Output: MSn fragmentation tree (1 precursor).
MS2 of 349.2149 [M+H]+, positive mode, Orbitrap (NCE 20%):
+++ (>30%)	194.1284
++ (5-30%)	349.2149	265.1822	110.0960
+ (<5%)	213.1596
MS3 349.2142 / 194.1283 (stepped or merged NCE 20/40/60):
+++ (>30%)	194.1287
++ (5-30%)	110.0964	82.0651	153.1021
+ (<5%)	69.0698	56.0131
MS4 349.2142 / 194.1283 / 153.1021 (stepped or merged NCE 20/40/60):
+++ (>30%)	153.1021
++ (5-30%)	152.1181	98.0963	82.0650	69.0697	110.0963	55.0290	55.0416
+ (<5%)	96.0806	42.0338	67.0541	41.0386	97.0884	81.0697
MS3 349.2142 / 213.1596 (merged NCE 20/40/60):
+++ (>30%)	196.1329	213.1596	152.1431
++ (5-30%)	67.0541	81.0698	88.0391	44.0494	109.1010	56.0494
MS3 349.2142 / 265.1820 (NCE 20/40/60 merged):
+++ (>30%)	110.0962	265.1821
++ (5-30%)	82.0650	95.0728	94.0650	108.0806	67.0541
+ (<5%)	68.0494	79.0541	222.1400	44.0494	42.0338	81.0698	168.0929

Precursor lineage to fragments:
C17H26FN6O+, minus C7H10FN3 gives C10H16N3O+, minus C2H3N gives C8H13N2O+
C17H26FN6O+, minus C3H4N2O gives C14H22FN4+
Q: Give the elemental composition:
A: C17H25FN6O
Q: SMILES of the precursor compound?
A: CCc1ncnc(N(C)CC2CCN(Cc3noc(C)n3)CC2)c1F
